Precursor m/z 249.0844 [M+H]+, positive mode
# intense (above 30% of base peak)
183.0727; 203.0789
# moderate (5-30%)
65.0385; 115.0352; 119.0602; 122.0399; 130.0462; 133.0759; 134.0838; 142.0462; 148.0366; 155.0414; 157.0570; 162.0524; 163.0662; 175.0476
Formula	C10H11F3N2O2
Precursor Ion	C10H12F3N2O2+
Fragments	203.0789 C9H10F3N2+; 183.0727 C9H9F2N2+; 175.0476 C7H6F3N2+; 157.0570 C7H7F2N2+; 133.0759 C8H9N2+
Neutral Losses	CH2O2 (formic acid (or H2O + CO)) to 203.0789
Smiles	CC(C(=O)O)n1nc(C(F)(F)F)c2c1CCC2
Instrument	Orbitrap ID-X
Collision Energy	60% (normalized)
